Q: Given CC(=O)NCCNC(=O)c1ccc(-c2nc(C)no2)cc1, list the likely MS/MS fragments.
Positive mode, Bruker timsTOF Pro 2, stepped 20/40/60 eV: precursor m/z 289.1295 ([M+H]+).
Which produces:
230.0928:999[C12H12N3O2+] 187.0507:899[C10H7N2O2+] 103.0186:404[C7H3O+] 159.0557:289[C9H7N2O+] 247.1197:148[C12H15N4O2+] 85.0771:141[C4H9N2+] 229.1087:121[C12H13N4O+] 90.0349:97[C6H4N+] 75.0241:93[C6H3+] 86.0614:73[C4H8NO+] 147.0680:70 289.1309:46[C14H17N4O3+] 174.0554:45[C10H8NO2+] 132.0218:39 271.1207:37[C14H15N4O2+] 146.0242:35
